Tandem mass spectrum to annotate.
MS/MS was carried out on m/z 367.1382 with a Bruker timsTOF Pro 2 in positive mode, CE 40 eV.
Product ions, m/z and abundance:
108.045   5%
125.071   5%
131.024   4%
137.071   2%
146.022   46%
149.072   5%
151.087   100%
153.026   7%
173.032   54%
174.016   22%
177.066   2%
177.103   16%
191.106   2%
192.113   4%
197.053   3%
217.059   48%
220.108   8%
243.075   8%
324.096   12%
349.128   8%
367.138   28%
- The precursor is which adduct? [M+H]+
- Which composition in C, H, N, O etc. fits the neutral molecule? C17H17F3N4O2
- Proposed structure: COc1ccnc(N2CCN(C(=O)c3ncccc3C(F)(F)F)CC2)c1
